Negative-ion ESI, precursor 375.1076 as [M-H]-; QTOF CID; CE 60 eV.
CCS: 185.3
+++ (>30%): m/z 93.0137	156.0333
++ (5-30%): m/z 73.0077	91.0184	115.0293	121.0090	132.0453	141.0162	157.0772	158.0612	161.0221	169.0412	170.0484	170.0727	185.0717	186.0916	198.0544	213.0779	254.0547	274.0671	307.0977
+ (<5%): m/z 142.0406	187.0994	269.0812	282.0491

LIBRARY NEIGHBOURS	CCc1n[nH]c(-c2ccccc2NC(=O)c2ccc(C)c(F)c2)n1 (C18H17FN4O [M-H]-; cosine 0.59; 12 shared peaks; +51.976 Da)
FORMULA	C18H15F3N4O2
PRECURSOR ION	C18H14F3N4O2-
FRAGMENTS	213.0779 C11H9N4O-; 93.0137 C6H2F-; 91.0184 C6H3O-
GROUPS	amide, benzene ring, aryl fluoride
SMILES	n1c(CC)n[nH]c1-c1ccccc1NC(=O)c1ccc(OC(F)F)c(F)c1
